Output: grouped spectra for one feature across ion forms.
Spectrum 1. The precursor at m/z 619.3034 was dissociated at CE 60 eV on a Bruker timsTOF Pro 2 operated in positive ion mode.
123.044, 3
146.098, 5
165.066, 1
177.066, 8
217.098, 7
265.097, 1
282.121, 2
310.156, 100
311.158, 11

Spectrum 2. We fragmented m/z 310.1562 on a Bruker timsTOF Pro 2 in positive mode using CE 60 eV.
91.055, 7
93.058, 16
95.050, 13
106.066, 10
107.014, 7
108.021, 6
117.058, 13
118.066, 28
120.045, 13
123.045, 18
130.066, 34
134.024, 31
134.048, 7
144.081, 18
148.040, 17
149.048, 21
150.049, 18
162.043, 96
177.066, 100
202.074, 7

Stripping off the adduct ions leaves 309.1481 from 619.3034 as [2M+H]+; 309.1489 from 310.1562 as [M+H]+.
Formula	C18H19N3O2
Fragments	from the [M+H]+ precursor, 177.066 C9H9N2O2+; 162.043 C8H6N2O2+; 134.024 C7H4NO2+; 130.066 C9H8N+; 118.066 C8H8N+
Smiles	COc1ccc2oc(N3CCC(Cc4ccncc4)C3)nc2c1
